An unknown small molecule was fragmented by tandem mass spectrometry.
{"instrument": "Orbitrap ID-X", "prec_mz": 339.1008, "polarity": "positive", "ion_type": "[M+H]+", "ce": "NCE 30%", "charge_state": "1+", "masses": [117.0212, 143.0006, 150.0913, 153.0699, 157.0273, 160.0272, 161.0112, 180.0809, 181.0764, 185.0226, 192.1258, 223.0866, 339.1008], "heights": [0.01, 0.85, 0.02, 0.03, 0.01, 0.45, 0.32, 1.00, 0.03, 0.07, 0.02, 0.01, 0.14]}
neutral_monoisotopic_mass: 338.0934. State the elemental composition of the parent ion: C18H16ClN4O+. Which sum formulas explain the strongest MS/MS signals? 185.0226 C6H6ClN4O+, 181.0764 C12H9N2+, 180.0809 C13H10N+, 160.0272 C5H7ClN3O+, 143.0006 C5H4ClN2O+. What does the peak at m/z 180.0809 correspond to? C13H10N+. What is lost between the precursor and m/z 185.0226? C12H10. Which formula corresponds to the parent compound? C18H15ClN4O. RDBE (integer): 13. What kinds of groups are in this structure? amide; benzene ring; pyrazole; aryl chloride. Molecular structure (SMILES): Cn1cc(Cl)c(C(=O)NN=Cc2ccc3c4c(cccc24)CC3)n1.
